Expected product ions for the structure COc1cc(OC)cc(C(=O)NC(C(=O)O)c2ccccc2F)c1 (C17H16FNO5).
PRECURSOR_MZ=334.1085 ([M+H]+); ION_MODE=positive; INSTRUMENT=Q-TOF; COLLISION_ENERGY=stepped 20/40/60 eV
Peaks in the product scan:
{77.039 = 14; 79.018 = 4; 92.026 = 4; 94.041 = 4; 107.013 = 9; 107.049 = 8; 109.065 = 4; 122.037 = 35; 124.056 = 4; 137.060 = 29; 165.055 = 100}
Ion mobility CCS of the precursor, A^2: 176.6
